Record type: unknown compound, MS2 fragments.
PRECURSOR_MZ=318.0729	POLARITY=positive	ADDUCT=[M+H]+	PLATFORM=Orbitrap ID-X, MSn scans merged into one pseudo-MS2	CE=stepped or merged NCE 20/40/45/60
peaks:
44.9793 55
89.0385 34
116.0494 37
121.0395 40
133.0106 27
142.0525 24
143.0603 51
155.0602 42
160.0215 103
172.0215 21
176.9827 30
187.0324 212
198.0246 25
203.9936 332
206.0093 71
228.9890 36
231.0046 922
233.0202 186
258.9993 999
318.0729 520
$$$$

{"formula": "C15H15N3OS2", "groups": "amide; pyridine; thiophene", "smiles": "CC(C)NC(=O)c1sc2nc(-c3cccs3)ccc2c1N"}
